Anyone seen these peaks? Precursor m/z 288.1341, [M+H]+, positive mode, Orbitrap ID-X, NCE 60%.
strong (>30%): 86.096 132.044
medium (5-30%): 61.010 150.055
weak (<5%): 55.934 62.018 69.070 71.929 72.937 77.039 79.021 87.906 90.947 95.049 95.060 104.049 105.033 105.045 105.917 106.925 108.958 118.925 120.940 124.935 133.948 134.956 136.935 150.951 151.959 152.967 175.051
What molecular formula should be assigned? C15H17N3O3
Which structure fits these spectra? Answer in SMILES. O=C(Cn1c(=O)[nH]c(=O)c2ccccc21)N1CCCCC1
